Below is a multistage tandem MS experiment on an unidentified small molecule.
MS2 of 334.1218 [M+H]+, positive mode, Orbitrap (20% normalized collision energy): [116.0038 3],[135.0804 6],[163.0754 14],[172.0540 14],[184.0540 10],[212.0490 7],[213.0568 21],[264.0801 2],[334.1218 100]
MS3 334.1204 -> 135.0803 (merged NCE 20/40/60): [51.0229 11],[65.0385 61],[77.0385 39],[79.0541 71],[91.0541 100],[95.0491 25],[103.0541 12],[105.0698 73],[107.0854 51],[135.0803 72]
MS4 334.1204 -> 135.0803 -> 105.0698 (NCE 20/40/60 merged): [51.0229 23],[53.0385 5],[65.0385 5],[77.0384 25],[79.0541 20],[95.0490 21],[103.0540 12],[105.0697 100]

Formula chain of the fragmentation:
C16H20N3O3S+ -(C7H9N3O2S)-> C9H11O+ -(CH2O)-> C8H9+
Elemental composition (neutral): C16H19N3O3S. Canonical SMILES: Cc1cccc(C)c1OCC(=O)Nc1nnc(C2CCCO2)s1.
